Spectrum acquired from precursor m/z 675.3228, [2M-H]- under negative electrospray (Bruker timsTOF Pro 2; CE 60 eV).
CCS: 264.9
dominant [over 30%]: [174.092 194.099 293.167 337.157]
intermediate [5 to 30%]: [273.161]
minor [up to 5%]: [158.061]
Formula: C17H23FN2O4
Fragments: 337.157 C17H22FN2O4-; 293.167 C16H22FN2O2-; 273.161 C16H21N2O2-; 194.099 C11H13FNO-; 174.092 C11H12NO-
Smiles: c1(F)cc(C(=O)NC(C(=O)O)C(C)C)ccc1NC(=O)CC(C)C
